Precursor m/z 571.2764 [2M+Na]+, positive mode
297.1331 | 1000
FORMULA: C14H18N4O2
FRAGMENTS: 297.1331 C14H18N4NaO2+
INSTRUMENT: Bruker timsTOF Pro 2
COLLISION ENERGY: 40 eV
CCS: 238.3
